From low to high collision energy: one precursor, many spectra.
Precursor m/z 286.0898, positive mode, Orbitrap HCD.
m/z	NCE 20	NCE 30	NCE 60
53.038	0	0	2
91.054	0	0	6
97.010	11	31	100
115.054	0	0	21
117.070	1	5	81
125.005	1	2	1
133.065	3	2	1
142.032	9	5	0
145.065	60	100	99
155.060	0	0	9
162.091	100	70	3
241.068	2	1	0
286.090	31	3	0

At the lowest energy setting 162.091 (C10H12NO+) is the base peak; at the highest, 97.010 (C5H5S+) is.
adduct	[M+H-H2O]+
fragments	162.091 C10H12NO+, 145.065 C10H9O+, 117.070 C9H9+, 115.054 C9H7+, 97.010 C5H5S+
formula	C16H17NO3S
smiles	O=C(Cc1cccs1)NCC1(O)CCOc2ccccc21
